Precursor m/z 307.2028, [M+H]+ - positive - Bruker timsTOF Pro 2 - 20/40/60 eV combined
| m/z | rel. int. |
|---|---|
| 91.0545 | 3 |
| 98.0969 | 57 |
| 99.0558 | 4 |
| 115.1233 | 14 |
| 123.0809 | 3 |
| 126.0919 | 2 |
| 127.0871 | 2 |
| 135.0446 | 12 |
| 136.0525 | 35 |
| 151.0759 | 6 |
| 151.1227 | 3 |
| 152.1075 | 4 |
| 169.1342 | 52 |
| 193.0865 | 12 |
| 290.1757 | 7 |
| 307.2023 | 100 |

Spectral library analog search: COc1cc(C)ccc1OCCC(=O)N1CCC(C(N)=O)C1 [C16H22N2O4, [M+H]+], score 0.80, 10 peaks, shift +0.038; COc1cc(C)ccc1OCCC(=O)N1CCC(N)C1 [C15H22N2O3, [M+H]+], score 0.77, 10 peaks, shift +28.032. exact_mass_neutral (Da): 306.1943. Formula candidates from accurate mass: C10H26N8OS (+1.6 ppm), C17H26N2O3 (+3.9 ppm), C10H23FN8O2 (+8.9 ppm); 15 CHNOPSFCl formulas within 10 ppm. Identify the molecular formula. C17H26N2O3. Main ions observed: 193.0865 C11H13O3+; 169.1342 C9H17N2O+; 136.0525 C8H8O2+; 115.1233 C6H15N2+; 98.0969 C6H12N+. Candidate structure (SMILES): C(CC(=O)N1CCC(N)CC1C)Oc1ccc(C)cc1OC.
